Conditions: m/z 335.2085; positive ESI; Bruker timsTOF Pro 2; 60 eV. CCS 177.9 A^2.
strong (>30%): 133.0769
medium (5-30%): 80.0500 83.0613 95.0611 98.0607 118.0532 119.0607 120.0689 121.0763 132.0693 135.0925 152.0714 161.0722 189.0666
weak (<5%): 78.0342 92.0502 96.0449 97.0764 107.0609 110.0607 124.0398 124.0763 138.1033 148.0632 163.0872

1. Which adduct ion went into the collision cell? [M+H]+
2. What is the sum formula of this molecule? C17H26N4O3
3. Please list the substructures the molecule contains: amide, lactam, imidazole
4. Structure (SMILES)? CCN1C(=O)CCC(C(=O)N2CCCCCO2)C1c1nccn1C
5. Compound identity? (5S,6S)-1-ethyl-6-(1-methyl-1H-imidazol-2-yl)-5-(1,2-oxazepane-2-carbonyl)piperidin-2-one
